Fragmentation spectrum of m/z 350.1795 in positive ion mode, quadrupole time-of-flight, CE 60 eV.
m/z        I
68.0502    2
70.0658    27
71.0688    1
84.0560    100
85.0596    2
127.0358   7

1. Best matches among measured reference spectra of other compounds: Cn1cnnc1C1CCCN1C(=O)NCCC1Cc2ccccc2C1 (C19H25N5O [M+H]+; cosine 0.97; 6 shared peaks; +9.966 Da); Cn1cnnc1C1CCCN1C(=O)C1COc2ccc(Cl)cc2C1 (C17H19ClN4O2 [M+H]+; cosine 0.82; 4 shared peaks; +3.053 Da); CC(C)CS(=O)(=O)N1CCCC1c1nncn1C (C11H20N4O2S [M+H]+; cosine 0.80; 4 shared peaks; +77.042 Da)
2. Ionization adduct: [M+H]+
3. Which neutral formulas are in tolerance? C17H21F2N5O (+2.3 ppm), C13H26F3NO6 (+2.9 ppm), C12H27F3N3O3P (-5.7 ppm), C16H29Cl2N3O (+9.9 ppm); 36 CHNOPSFCl formulas within 10 ppm
4. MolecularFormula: C17H21F2N5O
5. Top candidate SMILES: CC(CNC(=O)N1CCCC1c1nncn1C)c1ccc(F)c(F)c1
